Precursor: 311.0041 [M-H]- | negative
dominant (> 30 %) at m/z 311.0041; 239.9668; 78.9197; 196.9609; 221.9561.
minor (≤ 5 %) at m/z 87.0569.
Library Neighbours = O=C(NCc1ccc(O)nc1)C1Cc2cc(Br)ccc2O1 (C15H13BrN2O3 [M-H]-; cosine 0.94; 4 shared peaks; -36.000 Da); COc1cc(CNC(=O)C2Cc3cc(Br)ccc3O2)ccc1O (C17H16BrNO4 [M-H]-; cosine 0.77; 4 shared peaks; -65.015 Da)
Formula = C12H13BrN2O3
Fragments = 239.9668 C9H7BrNO2-, 221.9561 C9H5BrNO-, 196.9609 C8H6BrO-, 78.9197 Br-
Diagnostic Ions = 78.9197 = bromide
Name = 3-[(5-bromo-2,3-dihydro-1-benzofuran-2-yl)formamido]propanamide
Smiles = NC(=O)CCNC(=O)C1Cc2cc(Br)ccc2O1
Instrument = Bruker timsTOF Pro 2
Collision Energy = stepped 20/40/60 eV
Ccs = 160.1
